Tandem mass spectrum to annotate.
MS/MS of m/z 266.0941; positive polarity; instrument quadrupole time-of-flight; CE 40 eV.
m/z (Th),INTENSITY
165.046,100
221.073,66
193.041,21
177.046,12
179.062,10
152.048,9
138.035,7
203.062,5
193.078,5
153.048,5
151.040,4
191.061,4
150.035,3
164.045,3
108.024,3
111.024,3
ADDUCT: [M+H]+
NEUTRAL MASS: 265.0863
PRECURSOR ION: C12H13FN3O3+
FRAGMENTS: 221.073 C11H10FN2O2+; 193.041 C9H6FN2O2+; 165.046 C8H6FN2O+
NEUTRAL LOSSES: CH3NO (formamide (or NH3 + CO)) to 221.073
FORMULA: C12H12FN3O3
RDBE: 8
GROUPS: amide; aniline nitrogen; benzene ring; morpholine; aryl fluoride
SMILES: NC(=O)C1CN(c2nc3c(F)cccc3o2)CCO1
